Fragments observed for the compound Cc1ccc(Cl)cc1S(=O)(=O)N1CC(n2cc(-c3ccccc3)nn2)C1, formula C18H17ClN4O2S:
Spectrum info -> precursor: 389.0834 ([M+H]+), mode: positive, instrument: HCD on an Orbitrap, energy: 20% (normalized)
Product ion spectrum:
{"moz": [116.0494, 141.0102, 143.0258, 144.0807, 153.0213, 171.0918, 172.0996, 180.0574, 188.9771, 214.9928, 244.0191, 389.0829], "I": [0.033, 0.060, 0.044, 0.049, 0.102, 0.091, 0.115, 0.031, 0.806, 0.161, 0.654, 1.000], "assignment": ["", "", "", "", "", "C11H11N2+", "", "", "C7H6ClO2S+", "C9H8ClO2S+", "C10H11ClNO2S+", "C18H18ClN4O2S+"]}
